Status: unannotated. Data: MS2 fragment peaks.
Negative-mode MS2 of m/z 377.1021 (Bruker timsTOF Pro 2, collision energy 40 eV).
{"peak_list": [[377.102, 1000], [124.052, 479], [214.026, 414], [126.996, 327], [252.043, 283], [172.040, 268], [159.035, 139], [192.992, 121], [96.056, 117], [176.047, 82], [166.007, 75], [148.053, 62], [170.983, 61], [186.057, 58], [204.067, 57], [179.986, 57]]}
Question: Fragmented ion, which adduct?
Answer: [M-H]-
Question: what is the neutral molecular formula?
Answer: C17H19ClN4O4
Question: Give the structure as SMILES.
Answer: n1(C)ccnc(NCC2CN(C(=O)c3cc(O)ccc3Cl)CCO2)c1=O
Question: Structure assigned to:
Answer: 3-({[4-(2-chloro-5-hydroxybenzoyl)morpholin-2-yl]methyl}amino)-1-methyl-1,2-dihydropyrazin-2-one
